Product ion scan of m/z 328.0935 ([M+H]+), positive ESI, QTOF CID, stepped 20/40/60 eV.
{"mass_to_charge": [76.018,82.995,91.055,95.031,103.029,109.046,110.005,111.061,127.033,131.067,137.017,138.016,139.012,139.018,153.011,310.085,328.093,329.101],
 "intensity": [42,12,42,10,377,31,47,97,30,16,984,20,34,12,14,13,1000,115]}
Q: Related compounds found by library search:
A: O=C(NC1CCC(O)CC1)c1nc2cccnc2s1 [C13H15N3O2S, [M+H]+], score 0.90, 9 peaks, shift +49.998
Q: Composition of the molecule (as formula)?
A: C14H15F2N3O2S
Q: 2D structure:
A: O=C(NCC1(O)CCC(F)(F)CC1)c1nc2cccnc2s1
